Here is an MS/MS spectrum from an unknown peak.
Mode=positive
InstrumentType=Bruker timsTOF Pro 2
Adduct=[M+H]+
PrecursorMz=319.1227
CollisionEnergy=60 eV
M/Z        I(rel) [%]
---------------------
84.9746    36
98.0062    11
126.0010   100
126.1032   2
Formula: C15H18N4O2S
Groups: amide, piperidine
Smiles: Cc1nscc1C(=O)N1CCCC(c2noc(C3CC3)n2)C1
